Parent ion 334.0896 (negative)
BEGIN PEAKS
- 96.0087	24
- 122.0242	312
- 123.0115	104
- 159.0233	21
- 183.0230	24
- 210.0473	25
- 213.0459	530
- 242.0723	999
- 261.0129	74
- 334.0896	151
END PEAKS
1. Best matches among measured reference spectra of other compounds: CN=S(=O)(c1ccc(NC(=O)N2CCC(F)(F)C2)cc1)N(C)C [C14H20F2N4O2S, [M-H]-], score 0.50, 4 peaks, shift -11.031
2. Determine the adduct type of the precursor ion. [M-H]-
3. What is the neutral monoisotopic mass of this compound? 335.0973
4. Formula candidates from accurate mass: C17H15F2NO4 (-0.1 ppm), C14H20Cl2FN3O (+0.4 ppm), C12H21N3O4S2 (-1.4 ppm), C12H15F6NO3 (+3.8 ppm), C17H19Cl2N3 (+3.8 ppm); 40 CHNOPSFCl formulas within 5 ppm
5. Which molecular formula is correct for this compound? C12H21N3O4S2
6. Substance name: 4-(2-methoxyethanesulfonamido)-N,N,N-trimethylbenzene-1-sulfonoimidamide
7. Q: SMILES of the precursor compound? CN=S(=O)(c1ccc(NS(=O)(=O)CCOC)cc1)N(C)C
8. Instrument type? Orbitrap ID-X
9. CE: NCE 30%
